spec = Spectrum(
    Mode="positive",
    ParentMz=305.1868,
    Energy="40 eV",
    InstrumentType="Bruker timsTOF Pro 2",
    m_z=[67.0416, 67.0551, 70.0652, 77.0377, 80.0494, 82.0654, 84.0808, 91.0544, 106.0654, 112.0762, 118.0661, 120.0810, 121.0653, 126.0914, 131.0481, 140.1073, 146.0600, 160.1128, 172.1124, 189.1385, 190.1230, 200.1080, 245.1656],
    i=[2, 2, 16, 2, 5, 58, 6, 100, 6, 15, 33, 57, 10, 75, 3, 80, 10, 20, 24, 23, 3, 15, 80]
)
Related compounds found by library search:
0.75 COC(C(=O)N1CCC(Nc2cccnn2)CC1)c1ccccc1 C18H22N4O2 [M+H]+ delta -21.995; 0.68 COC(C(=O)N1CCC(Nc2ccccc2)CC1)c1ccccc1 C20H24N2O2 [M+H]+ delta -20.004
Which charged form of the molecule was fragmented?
[M+H]+
Candidate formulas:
C15H29O4P (-2.7 ppm), C17H24N2O3 (+2.7 ppm), C11H25N6O2P (+6.1 ppm), C14H28N2O3S (-8.4 ppm); 16 CHNOPSFCl formulas within 10 ppm
Top-ranked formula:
C17H24N2O3
Key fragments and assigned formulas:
245.1656 C15H21N2O+; 140.1073 C8H14NO+; 126.0914 C7H12NO+; 91.0544 C7H7+; 82.0654 C5H8N+
Structure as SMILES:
CCC(=O)NC1CCN(C(=O)C(OC)c2ccccc2)CC1
